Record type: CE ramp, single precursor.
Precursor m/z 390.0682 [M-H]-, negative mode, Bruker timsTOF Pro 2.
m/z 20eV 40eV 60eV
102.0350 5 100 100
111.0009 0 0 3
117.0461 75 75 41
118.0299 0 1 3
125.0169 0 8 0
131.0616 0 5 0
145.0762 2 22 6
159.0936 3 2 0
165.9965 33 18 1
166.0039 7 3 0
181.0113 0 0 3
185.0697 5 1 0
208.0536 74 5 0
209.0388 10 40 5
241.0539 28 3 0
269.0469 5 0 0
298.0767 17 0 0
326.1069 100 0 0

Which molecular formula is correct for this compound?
C18H18ClN3O3S
Write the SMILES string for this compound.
CCN(CC(=O)NCc1ccc(Cl)cc1)S(=O)(=O)c1cccc(C#N)c1
